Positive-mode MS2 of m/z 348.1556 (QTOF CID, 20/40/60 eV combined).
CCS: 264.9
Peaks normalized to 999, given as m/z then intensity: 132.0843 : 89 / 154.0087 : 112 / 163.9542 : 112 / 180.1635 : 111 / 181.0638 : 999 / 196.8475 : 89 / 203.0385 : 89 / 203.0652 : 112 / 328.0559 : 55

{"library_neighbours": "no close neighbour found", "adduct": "[M+H]+", "formula": "C17H21N3O5", "fragments": "180.1635 C11H20N2+", "smiles": "Cc1ccc(C2COCCN2C(=O)NCCNC(=O)c2ccco2)o1", "name": "N-{2-[(furan-2-yl)formamido]ethyl}-3-(5-methylfuran-2-yl)morpholine-4-carboxamide"}
